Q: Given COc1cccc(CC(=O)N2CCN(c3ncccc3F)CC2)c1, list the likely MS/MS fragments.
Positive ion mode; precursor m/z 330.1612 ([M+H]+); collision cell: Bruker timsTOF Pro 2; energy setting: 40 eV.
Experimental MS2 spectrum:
LARGE (above 30% of base peak): 139.0672 [C7H8FN2+], 121.0653 [C8H9O+]. MEDIUM (5-30%): 182.1092 [C9H13FN3+], 91.0546 [C7H7+]. SMALL (below 5%): 113.0513 [C5H6FN2+], 165.0828 [C9H10FN2+].
Ion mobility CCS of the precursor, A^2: 165.7
